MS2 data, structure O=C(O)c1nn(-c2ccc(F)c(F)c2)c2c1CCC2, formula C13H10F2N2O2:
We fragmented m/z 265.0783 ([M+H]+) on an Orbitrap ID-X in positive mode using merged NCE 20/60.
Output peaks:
265.0778 100
247.0677 6
219.0729 2
191.0414 5
153.0382 49
141.0258 6
140.0305 3
80.0493 3
53.0385 9
